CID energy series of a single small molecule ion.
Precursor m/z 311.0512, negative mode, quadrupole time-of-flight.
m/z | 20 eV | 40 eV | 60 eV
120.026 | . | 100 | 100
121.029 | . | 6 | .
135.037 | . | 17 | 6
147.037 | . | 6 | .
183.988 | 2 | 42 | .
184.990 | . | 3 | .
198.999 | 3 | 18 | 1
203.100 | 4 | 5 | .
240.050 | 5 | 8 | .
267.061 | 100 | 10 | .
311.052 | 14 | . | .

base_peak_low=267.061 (C12H12FN2O2S-); base_peak_high=120.026 (C7H3FN-)
Question: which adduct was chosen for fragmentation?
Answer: [M-H]-
Question: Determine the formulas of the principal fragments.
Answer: 267.061 C12H12FN2O2S-, 198.999 C7H4FN2O2S-, 183.988 C7H3FNO2S-, 120.026 C7H3FN-
Question: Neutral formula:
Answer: C13H13FN2O4S
Question: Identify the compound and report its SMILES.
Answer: O=C(O)C1(C)CCN(S(=O)(=O)c2ccc(F)cc2C#N)C1
